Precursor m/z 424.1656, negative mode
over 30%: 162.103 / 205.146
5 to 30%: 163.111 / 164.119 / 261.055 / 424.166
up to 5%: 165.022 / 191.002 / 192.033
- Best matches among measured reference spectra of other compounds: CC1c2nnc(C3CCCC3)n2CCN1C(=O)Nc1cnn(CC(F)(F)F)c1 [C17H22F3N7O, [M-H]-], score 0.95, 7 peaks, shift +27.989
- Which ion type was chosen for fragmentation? [M-H]-
- Exact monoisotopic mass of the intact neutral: 425.1731
- Formula: C21H24ClN7O
- formula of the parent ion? C21H23ClN7O-
- Main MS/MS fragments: 261.055 C12H10ClN4O-; 205.146 C11H17N4-; 192.033 C9H7ClN3-; 164.119 C9H14N3-; 162.103 C9H12N3-
- Detected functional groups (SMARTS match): urea, benzene ring, pyrazole, aryl chloride
- Inferred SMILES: CC1c2nnc(C3CCCC3)n2CCN1C(=O)Nc1cnn(-c2ccccc2Cl)c1
- Instrument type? Bruker timsTOF Pro 2
- CE: stepped 20/40/60 eV
- CCS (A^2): 215.6
